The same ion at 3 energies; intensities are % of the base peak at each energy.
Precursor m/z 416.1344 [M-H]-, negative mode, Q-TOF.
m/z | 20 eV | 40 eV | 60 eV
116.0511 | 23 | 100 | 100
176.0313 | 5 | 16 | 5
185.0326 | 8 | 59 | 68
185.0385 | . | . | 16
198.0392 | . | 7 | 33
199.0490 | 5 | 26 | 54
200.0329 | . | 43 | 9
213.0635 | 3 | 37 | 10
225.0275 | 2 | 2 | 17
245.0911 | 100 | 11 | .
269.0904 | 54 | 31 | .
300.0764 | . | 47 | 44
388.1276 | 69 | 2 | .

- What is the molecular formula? C20H18F3N5O2
- Identify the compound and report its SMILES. C(=O)(Nc1cc(C(F)(F)F)ccc1N1CCOCC1)c1cn(-c2ccccc2)nn1
